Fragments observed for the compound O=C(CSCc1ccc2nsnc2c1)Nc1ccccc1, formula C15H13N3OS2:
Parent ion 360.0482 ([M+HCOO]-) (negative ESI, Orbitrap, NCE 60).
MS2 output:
41.0027/26% [C2HO-], 44.9977/15%, 92.0499/83% [C6H6N-]
137.0171/9% [C6H5N2S-], 161.0170/21%, 175.0200/10%
179.9811/100%, 188.0039/6%
